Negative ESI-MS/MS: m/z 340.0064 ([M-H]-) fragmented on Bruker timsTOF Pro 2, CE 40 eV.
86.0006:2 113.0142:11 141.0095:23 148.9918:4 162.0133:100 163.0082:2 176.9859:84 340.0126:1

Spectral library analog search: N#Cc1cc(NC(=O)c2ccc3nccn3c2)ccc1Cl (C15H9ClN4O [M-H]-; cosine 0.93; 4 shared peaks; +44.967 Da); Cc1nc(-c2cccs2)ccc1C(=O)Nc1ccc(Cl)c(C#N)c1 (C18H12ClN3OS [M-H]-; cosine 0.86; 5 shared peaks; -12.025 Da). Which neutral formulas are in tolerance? C15H8ClN5OS (-0.4 ppm), C12H8FN3O6S (+5.5 ppm), C7H15Cl2F2N5S2 (+6.7 ppm), C7H15Cl2FN3O5P (+7.7 ppm); 110 CHNOPSFCl formulas within 10 ppm. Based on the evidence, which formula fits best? C15H8ClN5OS. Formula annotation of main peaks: 176.9859 C8H2ClN2O-; 162.0133 C7H4N3S-; 141.0095 C8HN2O-. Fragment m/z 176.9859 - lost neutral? C7H5N3S. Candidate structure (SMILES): N#Cc1ccc(NC(=O)c2cnc(-c3ncccn3)s2)cc1Cl.
